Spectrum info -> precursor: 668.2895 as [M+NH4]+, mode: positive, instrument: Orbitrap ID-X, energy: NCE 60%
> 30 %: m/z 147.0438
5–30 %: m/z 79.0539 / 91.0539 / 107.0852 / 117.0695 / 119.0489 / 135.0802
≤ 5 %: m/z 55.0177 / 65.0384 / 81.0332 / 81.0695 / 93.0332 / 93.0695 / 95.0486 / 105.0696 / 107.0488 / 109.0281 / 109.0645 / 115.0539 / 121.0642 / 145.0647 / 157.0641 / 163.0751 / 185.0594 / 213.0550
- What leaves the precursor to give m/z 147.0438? C23H39NO12
- Substructure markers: 147.0438 = coumaroyl acylium; 91.0539 = benzyl/tropylium
- MolecularFormula: C32H42O14
- Anyone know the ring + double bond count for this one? 12
- What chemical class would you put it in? Terpene glycosides
- Translate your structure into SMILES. CC(=O)OCC1(O)CCC2C(COC3OC(CO)C(O)C(O)C3OC(=O)C=Cc3ccc(O)cc3)=COC(OC(=O)CC(C)C)C21
